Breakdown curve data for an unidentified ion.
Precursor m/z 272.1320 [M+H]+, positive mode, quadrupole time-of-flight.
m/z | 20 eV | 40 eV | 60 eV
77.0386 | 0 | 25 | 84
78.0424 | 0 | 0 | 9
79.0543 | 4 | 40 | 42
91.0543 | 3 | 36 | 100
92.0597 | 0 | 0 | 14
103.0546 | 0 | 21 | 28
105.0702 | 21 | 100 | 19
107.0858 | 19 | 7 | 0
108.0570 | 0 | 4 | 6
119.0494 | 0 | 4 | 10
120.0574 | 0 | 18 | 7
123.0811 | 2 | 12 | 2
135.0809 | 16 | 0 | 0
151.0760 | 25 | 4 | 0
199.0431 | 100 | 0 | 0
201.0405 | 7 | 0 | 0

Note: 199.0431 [C9H11O3S+] is the top peak at low CE, replaced by 91.0543 [C7H7+] once the energy is high.
FORMULA	C13H21NO3S
SMILES	c1(S(=O)(=O)NCC(C)C)cc(C)c(C)cc1OC
